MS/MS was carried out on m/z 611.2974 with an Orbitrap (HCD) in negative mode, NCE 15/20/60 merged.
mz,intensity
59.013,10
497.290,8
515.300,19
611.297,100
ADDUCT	[M+Cl]-
FORMULA	C32H48O9
FRAGMENTS	59.013 C2H3O2-
DIAGNOSTIC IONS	59.013 = acetate or sugar cross-ring ion
CLASS	Steroid lactones
NP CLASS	Terpenoids; Steroids; Cardenolides
NAME	Oleandrin
SMILES	COC1CC(OC2CCC3(C)C(CCC4C3CCC3(C)C(C5=CC(=O)OC5)C(OC(C)=O)CC43O)C2)OC(C)C1O
